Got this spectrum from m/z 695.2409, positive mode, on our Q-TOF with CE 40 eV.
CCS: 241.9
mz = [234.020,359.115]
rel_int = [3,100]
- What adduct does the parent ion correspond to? [2M+Na]+
- Chemical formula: C15H20N4O3S
